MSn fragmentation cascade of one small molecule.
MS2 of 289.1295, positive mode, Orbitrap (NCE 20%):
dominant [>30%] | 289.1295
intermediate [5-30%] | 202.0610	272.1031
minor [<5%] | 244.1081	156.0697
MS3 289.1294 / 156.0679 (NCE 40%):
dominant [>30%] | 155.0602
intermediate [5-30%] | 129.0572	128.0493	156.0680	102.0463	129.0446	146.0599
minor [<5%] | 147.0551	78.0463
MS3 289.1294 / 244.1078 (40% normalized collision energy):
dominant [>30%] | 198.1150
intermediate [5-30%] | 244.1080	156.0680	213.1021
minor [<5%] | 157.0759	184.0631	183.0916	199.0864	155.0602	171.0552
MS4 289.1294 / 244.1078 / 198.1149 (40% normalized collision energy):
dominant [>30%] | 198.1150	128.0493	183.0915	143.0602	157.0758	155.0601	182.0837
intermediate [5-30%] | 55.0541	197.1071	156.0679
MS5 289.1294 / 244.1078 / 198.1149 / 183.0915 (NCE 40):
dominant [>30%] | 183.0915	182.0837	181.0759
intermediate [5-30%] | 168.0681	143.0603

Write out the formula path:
C14H17N4O3+, minus C4H9N2O3 gives C10H8N2+
C14H17N4O3+, minus CH3NO gives C13H14N3O2+, minus NO2 gives C13H14N2+, minus CH3 gives C12H11N2+
Adduct	[M+H]+
Formula	C14H16N4O3
Smiles	CC(C)(CNc1ccnc2c([N+](=O)[O-])cccc12)C(N)=O
